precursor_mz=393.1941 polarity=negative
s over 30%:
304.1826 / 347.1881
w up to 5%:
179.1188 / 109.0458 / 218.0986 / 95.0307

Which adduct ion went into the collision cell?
[M+HCOO]-
Neutral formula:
C18H25FN4O2
Assigned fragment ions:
347.1881 C18H24FN4O2-, 304.1826 C17H23FN3O-
Name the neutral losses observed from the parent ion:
CH2O2 (formic acid from the adduct) to 347.1881
Compound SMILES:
Fc1ccc(CN2CCCCC2C(=O)NC2CCN(C(N)=O)C2)cc1
Which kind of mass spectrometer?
Bruker timsTOF Pro 2
Which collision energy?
20/40/60 eV combined
Collision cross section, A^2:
194.9
